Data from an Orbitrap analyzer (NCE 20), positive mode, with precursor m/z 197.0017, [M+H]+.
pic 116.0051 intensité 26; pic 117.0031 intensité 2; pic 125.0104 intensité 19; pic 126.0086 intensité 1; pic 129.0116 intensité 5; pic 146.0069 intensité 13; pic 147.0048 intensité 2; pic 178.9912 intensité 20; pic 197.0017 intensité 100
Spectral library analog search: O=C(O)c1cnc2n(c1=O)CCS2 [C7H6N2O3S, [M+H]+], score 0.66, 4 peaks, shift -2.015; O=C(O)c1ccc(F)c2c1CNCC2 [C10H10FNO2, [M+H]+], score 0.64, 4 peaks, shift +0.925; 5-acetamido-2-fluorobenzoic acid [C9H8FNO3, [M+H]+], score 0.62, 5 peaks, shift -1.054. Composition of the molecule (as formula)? C7H4N2O3S. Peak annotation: 178.9912 C7H3N2O2S+. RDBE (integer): 7. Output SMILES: O=C(O)c1cnc2sccn2c1=O.
